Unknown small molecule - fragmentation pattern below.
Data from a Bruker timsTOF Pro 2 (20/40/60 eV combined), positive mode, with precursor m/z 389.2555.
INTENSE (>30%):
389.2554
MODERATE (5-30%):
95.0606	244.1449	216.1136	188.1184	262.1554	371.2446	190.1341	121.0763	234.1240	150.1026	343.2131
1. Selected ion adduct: [M+H]+
2. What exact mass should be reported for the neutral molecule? 388.2474
3. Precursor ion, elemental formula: C21H33N4O3+
4. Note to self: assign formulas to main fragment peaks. 244.1449 C14H18N3O+; 216.1136 C12H14N3O+; 95.0606 C5H7N2+
5. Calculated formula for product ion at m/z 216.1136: C12H14N3O+
6. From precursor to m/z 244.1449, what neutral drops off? C7H15NO2
7. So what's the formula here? C21H32N4O3
8. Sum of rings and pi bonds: 8
9. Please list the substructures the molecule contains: amide, alcohol, tertiary amine, morpholine, pyrrolidine, pyrazole
10. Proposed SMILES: Cn1cc(C2CN(CC3(O)CCC3)CC2C(=O)N2CCOCC23CCC3)cn1
